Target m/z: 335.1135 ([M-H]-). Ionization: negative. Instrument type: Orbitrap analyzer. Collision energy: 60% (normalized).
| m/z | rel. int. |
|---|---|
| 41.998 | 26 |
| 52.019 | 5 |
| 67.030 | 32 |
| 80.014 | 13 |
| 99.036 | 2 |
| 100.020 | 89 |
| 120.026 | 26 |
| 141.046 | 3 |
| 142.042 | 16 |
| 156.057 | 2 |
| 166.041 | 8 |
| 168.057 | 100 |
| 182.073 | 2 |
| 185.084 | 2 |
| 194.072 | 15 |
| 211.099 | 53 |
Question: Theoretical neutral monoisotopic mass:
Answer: 336.1209
Question: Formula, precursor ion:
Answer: C13H15F4N4O2-
Question: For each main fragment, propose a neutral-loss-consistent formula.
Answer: 211.099 C12H11N4-; 100.020 C4H3FNO-; 41.998 CNO-
Question: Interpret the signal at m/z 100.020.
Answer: C4H3FNO-
Question: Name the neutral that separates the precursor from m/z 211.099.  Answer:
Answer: CH4F4O2
Question: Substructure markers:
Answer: 41.998 = cyanate
Question: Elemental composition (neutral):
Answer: C13H16F4N4O2
Question: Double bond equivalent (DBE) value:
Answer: 6
Question: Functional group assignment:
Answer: amide, aniline nitrogen, piperazine, pyrimidine, trifluoromethyl, aryl fluoride
Question: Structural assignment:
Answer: Cc1nc(N2CCN(C(=O)CCC(F)(F)F)CC2)[nH]c(=O)c1F
